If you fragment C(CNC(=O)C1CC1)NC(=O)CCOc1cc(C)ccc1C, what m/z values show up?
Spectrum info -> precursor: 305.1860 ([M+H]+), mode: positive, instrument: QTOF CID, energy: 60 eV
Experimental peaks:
* 69.034 36 = C4H5O+
* 77.039 31 = C6H5+
* 79.055 33 = C6H7+
* 91.055 7 = C7H7+
* 97.077 23 = C5H9N2+
* 98.061 36 = C5H8NO+
* 103.054 23 = C8H7+
* 105.071 100 = C8H9+
* 107.086 5 = C8H11+
* 112.076 52 = C6H10NO+
* 123.080 4 = C8H11O+
* 135.081 13 = C9H11O+
